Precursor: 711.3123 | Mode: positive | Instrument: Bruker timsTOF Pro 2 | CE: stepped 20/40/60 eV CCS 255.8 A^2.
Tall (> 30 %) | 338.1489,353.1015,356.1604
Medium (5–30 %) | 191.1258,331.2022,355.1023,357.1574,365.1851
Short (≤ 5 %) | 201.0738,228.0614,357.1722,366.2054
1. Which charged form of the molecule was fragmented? [2M+H]+
2. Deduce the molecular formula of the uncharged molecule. C19H21N3O4
3. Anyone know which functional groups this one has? amide; lactam; methoxy; benzene ring; pyridine
4. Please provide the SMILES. n1cc(Oc2cccc(OC)c2)ccc1C(=O)NC1CCC(=O)NC1C
5. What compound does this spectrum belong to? 5-(3-methoxyphenoxy)-N-(2-methyl-6-oxopiperidin-3-yl)pyridine-2-carboxamide
